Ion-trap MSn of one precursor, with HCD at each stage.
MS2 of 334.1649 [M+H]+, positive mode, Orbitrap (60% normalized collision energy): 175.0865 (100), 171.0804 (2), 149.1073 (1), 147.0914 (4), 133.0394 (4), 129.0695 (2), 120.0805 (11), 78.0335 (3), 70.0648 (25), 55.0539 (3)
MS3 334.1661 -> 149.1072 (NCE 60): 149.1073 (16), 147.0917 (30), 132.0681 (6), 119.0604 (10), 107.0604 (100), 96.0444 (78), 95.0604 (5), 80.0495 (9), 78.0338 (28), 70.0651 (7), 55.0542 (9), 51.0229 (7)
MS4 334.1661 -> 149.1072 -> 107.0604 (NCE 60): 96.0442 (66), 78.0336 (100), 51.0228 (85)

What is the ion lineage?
C19H20N5O+ -(C10H7N3O)-> C9H13N2+ -(C3H6)-> C6H7N2+
1. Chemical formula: C19H19N5O
2. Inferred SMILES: O=C(Nc1cccc(-c2ccn[nH]2)c1)c1ccc(N2CCCC2)nc1
